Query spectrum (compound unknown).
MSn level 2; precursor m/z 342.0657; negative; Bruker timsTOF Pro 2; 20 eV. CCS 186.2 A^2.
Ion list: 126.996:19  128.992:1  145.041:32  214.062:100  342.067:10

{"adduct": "[M-H]-", "formula": "C17H14ClN3O3", "smiles": "O=C(NCCOc1ccc(Cl)cc1)c1n[nH]c(=O)c2ccccc12", "name": "N-[2-(4-chlorophenoxy)ethyl]-4-oxo-3,4-dihydrophthalazine-1-carboxamide"}
